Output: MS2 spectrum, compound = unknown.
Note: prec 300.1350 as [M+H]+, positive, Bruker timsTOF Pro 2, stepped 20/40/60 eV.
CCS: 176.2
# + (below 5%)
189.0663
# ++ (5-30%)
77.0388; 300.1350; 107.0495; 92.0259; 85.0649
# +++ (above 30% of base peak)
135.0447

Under [M+H]+, neutral M equals 300.1350 - 1.0073 = 299.1277 Da.
Mass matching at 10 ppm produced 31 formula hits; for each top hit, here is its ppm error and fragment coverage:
C9H17N9OS +0.2 ppm, 100%
C16H17N3O3 +2.4 ppm, 100%
C14H22NO4P -3.1 ppm, 100%
Fragment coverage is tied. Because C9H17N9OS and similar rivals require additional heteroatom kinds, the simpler C16H17N3O3 is chosen (+2.4 ppm; RDBE 10).
With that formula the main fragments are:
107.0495 C7H7O+, loss of C9H11N3O2
92.0259 C4H2N3+, loss of C12H16O3
85.0649 C5H9O+, loss of C11H9N3O2
77.0388 C6H5+, loss of C10H13N3O3; phenyl
These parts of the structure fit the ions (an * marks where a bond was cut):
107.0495 *c1ccc(OC)cc1
85.0649 *CC1CCCO1
77.0388 *c1ccc(*)cc1
Conclusion: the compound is COc1ccc(-c2nc(C#N)c(NCC3CCCO3)o2)cc1, formula C16H17N3O3.
